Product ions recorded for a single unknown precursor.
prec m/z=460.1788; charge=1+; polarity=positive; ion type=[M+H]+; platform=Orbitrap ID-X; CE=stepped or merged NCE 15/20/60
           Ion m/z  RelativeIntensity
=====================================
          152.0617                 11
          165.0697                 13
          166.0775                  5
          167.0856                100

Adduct [M+H]+ -> M = 460.1788 - 1.0073 = 459.1715 Da
Elemental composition C27H26ClN3O2 (+0.4 ppm, RDBE 16), picked from 103 formulas within 5 ppm.
Breaking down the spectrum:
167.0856 C13H11+, loss of C14H16ClN3O2
166.0775 C13H10+, loss of C14H17ClN3O2
165.0697 C13H9+, loss of C14H18ClN3O2
Each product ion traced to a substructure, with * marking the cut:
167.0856 *C(c1ccccc1)c1ccccc1
166.0775 *C(c1ccccc1)c1ccccc1
165.0697 *C(c1ccccc1)c1ccccc1
So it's O=C1CC(N2CCN(C(c3ccccc3)c3ccccc3)CC2)C(=O)N1c1ccccc1Cl, which fits C27H26ClN3O2.
